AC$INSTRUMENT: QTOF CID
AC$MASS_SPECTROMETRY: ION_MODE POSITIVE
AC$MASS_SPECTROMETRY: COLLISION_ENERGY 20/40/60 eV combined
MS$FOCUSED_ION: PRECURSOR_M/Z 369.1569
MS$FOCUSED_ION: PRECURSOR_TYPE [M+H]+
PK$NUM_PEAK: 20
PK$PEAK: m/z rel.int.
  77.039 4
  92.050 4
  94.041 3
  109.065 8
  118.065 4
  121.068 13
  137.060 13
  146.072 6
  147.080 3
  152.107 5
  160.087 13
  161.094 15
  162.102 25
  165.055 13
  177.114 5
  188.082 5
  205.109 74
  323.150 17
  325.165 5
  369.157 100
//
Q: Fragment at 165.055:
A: C9H9O3+
Q: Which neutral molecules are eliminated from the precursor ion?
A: CH2O2 (formic acid (or H2O + CO)) to 323.150
Q: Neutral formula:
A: C19H20N4O4
Q: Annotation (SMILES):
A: COc1ccc(C(NC(=O)c2cc(C)nc3c2c(C)nn3C)C(=O)O)cc1
